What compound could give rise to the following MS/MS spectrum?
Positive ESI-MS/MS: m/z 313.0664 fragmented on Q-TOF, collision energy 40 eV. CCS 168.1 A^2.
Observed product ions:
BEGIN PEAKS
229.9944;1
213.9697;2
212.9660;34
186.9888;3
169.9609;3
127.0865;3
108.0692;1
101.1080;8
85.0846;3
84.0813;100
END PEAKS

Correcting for [M+H]+, the parent compound comes out at 313.0664 - 1.0073 = 312.0591 Da.
The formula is C12H17BrN4O (+1.8 ppm, RDBE 6).
Diagnostic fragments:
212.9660 C7H6BrN2O+, loss of C5H12N2
101.1080 C5H13N2+, loss of C7H5BrN2O
84.0813 C5H10N+, loss of C7H8BrN3O; tetrahydropyridinium (piperidine type)
Annotation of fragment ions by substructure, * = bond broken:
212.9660 *C(=O)Nc1cc(Br)cnc1C
101.1080 *NC1CCCNC1
84.0813 *C1CCCNC1
Best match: Cc1ncc(Br)cc1NC(=O)NC1CCCNC1 [C12H17BrN4O]
FYI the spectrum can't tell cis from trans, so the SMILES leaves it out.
